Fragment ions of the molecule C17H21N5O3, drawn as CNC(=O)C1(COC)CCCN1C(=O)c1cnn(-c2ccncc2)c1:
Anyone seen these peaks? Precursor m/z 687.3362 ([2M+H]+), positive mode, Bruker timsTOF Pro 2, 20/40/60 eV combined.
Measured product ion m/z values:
[84.0802,8] [C5H10N+]
[114.0918,3] [C6H12NO+]
[172.0497,31] [C9H6N3O+]
[286.1433,3]
[312.1457,3] [C16H18N5O2+]
[313.1309,11] [C16H17N4O3+]
[344.1710,100] [C17H22N5O3+]
